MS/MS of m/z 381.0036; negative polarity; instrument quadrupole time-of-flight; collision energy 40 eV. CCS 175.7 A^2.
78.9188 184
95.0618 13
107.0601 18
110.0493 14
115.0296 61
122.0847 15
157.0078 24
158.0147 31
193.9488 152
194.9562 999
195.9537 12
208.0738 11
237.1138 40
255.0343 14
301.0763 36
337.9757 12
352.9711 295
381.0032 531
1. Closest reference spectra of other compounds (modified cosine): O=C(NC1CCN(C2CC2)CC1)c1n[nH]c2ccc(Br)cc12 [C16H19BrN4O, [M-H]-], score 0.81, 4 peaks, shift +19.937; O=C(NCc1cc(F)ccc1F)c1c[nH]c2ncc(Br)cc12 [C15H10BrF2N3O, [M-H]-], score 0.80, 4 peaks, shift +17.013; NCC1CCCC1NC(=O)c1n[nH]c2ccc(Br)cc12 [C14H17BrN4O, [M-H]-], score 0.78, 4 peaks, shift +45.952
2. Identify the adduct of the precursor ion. [M-H]-
3. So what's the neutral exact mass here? 382.0099
4. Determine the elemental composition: C14H15BrN4O2S
5. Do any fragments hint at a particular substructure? 78.9188 = bromide
6. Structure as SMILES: CCn1nc(C)c(S(=O)(=O)Nc2cc(Br)ccc2C#N)c1C
